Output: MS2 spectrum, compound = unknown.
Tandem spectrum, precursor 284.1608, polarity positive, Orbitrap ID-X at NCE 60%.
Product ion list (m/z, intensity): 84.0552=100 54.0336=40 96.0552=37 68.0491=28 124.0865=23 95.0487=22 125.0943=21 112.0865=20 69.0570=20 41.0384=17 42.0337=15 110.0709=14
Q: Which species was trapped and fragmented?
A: [M+H]+
Q: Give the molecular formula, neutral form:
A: C14H17N7
Q: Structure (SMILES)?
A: n1(-c2ccccc2)ncc(NCc2c(C)nnn2CC)n1
